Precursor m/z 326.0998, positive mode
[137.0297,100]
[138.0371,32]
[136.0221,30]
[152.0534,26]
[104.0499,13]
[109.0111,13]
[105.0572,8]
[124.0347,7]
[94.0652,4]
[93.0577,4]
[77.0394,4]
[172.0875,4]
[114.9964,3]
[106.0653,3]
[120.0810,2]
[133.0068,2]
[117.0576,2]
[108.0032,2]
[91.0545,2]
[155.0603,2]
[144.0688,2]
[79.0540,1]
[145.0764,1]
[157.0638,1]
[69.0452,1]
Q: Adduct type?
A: [M+H]+
Q: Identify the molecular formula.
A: C14H19N3O2S2
Q: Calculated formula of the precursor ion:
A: C14H20N3O2S2+
Q: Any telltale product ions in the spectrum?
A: 77.0394 = phenyl
Q: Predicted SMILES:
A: CSc1ccc(N(C)S(=O)(=O)c2cnn(C(C)C)c2)cc1
Q: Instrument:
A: Bruker timsTOF Pro 2
Q: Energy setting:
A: 60 eV
Q: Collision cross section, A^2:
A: 176.5
